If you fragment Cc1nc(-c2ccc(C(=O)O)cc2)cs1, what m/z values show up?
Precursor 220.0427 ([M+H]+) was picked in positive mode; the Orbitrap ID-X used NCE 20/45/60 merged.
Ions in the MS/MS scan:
x=42.0337 y=3
x=89.0384 y=3
x=91.0539 y=83
x=133.0105 y=2
x=134.0184 y=9
x=135.0262 y=32
x=161.0055 y=3
x=174.0373 y=4
x=176.0530 y=11
x=202.0323 y=3
x=220.0427 y=100
